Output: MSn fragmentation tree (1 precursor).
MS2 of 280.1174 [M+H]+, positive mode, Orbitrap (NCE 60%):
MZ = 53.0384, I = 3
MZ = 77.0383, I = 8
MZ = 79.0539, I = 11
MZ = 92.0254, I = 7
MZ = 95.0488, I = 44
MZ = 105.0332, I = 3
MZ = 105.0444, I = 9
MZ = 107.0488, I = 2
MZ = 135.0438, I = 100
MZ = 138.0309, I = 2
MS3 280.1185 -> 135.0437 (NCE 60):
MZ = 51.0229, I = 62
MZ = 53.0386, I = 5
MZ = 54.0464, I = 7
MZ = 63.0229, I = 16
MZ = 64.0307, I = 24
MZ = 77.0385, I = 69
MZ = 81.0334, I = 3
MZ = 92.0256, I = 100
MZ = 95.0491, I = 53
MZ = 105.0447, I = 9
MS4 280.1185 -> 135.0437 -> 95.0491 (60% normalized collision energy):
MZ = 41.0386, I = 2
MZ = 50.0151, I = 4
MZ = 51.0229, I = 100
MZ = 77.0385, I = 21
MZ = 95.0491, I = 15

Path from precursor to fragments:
C14H18NO5+ -(C6H11NO3)-> C8H7O2+ -(C2O)-> C6H7O+
Write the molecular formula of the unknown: C14H17NO5. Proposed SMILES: COc1ccccc1C(=O)N1CCOCC1CC(=O)O.
